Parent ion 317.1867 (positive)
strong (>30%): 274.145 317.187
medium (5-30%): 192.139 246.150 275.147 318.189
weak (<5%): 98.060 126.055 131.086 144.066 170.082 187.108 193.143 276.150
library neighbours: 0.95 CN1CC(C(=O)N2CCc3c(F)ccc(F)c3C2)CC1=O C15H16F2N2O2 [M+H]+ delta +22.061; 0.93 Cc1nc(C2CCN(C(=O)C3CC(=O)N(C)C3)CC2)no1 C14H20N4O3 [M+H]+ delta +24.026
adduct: [M+H]+
formula: C18H24N2O3
precursor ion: C18H25N2O3+
smiles: CN1CC(C(=O)N2CCOC(CCc3ccccc3)C2)CC1=O
instrument: Bruker timsTOF Pro 2
collision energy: 20 eV
ccs: 176.2
